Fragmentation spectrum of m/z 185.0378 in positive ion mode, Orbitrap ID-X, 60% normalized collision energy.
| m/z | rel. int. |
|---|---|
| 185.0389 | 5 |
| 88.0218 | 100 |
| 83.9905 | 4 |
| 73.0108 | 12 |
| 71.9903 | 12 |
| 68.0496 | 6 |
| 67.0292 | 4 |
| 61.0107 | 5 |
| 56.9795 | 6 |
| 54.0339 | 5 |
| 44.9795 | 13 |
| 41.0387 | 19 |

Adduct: [M+H]+
Formula: C7H8N2O2S
Fragments: 83.9905 C3H2NS+, 54.0339 C3H4N+, 41.0387 C3H5+
Groups: carboxylic acid, thiazole
Smiles: O=C(O)c1csc(NC2CC2)n1
